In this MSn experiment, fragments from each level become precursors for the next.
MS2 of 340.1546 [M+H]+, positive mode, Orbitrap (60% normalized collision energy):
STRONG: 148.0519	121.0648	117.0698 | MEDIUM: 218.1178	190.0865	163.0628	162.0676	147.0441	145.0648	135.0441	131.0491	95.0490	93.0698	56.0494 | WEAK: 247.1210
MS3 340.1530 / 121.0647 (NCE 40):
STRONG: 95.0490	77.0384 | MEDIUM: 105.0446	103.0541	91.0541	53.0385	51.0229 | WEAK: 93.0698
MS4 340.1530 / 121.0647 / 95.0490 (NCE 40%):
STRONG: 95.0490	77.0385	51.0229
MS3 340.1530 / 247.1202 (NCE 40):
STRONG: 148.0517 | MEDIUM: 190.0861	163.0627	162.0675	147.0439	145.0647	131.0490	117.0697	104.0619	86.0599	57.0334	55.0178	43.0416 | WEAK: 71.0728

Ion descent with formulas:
C20H22NO4+, minus C12H13NO3 gives C8H9O+, minus C2H2 gives C6H7O+
C20H22NO4+, minus C6H5O gives C14H17NO3+
Formula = C20H21NO4
Smiles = CC(Oc1ccccc1)C(=O)N1CCC(c2ccc3c(c2)OCO3)C1
